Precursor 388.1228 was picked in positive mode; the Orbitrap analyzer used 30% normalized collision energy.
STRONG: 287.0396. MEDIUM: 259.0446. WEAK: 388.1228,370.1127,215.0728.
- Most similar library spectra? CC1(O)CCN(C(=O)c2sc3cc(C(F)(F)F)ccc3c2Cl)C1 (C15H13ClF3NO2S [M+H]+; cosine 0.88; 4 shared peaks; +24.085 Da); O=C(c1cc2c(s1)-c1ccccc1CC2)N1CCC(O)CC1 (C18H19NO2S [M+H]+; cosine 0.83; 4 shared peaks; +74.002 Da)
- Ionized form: [M+H]+
- Neutral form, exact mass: 387.1165
- Formula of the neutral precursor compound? C18H18FN5O2S
- Identify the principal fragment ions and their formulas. 287.0396 C13H8FN4OS+, 259.0446 C12H8FN4S+
- Interpret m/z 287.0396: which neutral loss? C5H11NO
- What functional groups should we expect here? amide, thioether, benzene ring, aryl fluoride
- Output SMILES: n1c(-c2ccc(F)cc2)ccc2nnc(SCC(=O)NCC3CCCO3)n12
- Compound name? 2-{[6-(4-fluorophenyl)-[1,2,4]triazolo[4,3-b]pyridazin-3-yl]sulfanyl}-N-[(oxolan-2-yl)methyl]acetamide
